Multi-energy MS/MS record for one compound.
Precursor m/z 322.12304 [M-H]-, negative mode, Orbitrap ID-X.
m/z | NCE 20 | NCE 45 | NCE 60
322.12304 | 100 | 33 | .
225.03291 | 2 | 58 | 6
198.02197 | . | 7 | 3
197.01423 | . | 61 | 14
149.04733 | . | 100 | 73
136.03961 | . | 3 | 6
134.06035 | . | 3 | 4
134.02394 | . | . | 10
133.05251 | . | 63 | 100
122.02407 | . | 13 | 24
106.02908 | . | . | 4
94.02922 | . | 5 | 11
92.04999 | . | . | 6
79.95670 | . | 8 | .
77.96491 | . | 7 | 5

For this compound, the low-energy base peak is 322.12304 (C15H20N3O3S-) and the high-energy base peak is 133.05251 (C8H7NO-).
1. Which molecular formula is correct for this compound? C15H21N3O3S
2. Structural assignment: CC(=O)Nc1ccc(S(=O)(=O)N2CC(N3CCCC3)C2)cc1
